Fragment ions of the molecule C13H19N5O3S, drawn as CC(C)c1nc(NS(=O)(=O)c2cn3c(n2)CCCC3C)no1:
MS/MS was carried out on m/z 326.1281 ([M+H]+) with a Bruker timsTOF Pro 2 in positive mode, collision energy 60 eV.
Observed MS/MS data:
strong (>30%): 96.0813
medium (5-30%): 69.0706 [C5H9+] 77.0391 79.0549 80.0503 81.0705 93.0511 94.0654 108.0814 119.0606 [C7H7N2+] 120.0682 [C7H8N2+] 135.0921 [C8H11N2+]
